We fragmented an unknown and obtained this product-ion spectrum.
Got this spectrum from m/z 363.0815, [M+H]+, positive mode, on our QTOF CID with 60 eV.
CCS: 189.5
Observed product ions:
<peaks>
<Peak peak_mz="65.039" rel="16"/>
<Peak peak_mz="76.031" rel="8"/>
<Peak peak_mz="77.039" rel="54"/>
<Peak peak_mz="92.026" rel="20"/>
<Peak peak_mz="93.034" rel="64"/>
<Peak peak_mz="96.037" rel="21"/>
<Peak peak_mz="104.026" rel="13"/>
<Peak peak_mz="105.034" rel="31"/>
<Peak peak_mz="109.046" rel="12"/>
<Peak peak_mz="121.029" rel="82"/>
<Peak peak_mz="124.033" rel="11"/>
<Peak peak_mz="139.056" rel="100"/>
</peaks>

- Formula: C17H15FN2O4S
- List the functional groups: methoxy, benzene ring, aryl fluoride
- Which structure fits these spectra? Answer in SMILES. COc1ccc(Cc2noc(-c3ccc(S(C)(=O)=O)cc3)n2)cc1F
